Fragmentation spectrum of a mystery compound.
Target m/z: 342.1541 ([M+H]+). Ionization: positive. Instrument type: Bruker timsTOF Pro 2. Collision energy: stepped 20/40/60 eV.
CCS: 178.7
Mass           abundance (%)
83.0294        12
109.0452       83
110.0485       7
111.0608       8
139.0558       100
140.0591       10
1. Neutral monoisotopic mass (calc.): 341.1461
2. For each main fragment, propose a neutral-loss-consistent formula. 139.0558 C8H8FO+, 111.0608 C7H8F+, 109.0452 C7H6F+, 83.0294 C5H4F+
3. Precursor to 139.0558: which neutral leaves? C9H17NO2S
4. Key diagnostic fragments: 109.0452 = fluorobenzyl
5. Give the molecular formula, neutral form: C17H24FNO3S
6. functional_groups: amide, methoxy, benzene ring, aryl fluoride
7. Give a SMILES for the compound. C(c1cc(F)ccc1OC)S(=O)CC(=O)NCC1CCCCC1
